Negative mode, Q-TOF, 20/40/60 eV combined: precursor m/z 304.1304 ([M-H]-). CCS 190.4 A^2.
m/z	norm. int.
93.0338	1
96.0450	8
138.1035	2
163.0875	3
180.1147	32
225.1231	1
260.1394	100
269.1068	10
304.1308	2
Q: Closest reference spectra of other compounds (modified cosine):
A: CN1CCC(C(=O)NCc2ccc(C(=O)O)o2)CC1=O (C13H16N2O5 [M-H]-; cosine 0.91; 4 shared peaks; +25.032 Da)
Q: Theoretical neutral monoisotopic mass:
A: 305.1376
Q: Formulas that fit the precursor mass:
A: C15H19N3O4 (+0.4 ppm), C16H15N7 (-4.0 ppm), C9H21F2N3O6 (-7.1 ppm), C11H15N9O2 (+9.2 ppm); 27 CHNOPSFCl formulas within 10 ppm
Q: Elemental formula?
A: C15H19N3O4
Q: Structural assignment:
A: Cc1nn(C)c(C)c1CCC(=O)NCc1ccc(C(=O)O)o1
Q: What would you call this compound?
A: 5-{[3-(1,3,5-trimethyl-1H-pyrazol-4-yl)propanamido]methyl}furan-2-carboxylic acid
